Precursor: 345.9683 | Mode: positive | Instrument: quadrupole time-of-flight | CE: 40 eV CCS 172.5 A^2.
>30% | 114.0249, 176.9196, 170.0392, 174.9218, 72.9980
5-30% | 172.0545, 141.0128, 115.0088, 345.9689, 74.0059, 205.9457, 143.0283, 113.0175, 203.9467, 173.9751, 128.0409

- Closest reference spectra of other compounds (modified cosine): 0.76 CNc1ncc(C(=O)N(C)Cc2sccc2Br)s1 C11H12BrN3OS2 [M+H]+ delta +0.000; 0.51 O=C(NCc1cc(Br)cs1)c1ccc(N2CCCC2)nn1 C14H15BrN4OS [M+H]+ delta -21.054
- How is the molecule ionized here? [M+H]+
- Give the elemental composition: C11H12BrN3OS2
- Predicted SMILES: CNc1ncc(C(=O)N(C)Cc2cc(Br)cs2)s1
